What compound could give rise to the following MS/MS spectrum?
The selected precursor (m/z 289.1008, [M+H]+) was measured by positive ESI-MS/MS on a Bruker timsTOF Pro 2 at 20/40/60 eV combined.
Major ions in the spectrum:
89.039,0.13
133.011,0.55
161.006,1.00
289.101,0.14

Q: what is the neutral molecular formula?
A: C15H16N2O2S
Q: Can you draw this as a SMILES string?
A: O=C(c1ccc2sccc2c1)N1CCC(C(N)=O)CC1
